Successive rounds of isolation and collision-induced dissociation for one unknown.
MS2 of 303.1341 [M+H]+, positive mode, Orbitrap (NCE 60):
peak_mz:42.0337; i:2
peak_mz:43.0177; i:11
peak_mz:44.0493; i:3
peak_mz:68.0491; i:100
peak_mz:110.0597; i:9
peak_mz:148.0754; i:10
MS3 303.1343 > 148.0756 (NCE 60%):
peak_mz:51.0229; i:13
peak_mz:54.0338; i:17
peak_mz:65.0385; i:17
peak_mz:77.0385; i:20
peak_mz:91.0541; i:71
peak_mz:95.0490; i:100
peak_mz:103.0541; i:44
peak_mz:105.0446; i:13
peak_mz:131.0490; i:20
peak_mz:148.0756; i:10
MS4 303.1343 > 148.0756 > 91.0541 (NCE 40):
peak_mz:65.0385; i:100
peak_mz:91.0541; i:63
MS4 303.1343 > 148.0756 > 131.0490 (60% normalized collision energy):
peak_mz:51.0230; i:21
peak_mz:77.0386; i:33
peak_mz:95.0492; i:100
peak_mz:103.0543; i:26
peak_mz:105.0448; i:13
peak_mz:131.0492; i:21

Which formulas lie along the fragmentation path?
C16H19N2O4+ -(C7H9NO3)-> C9H10NO+ -(C2H3NO)-> C7H7+
C16H19N2O4+ -(C7H9NO3)-> C9H10NO+ -(H3N)-> C9H7O+
1. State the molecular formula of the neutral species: C16H18N2O4
2. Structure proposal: O=C(O)C1c2ccccc2OCCN1Cc1c(C)noc1C
